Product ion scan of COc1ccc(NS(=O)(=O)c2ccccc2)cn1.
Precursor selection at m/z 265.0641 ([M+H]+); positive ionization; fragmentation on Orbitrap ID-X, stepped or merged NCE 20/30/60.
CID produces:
High, > 30 %: 109.0393 [C5H5N2O+],124.0627 [C6H8N2O+],265.0642 [C12H13N2O3S+]
Mid, 5–30 %: 81.0444 [C4H5N2+],82.0284,123.0549 [C6H7N2O+]
Low, ≤ 5 %: 54.0336
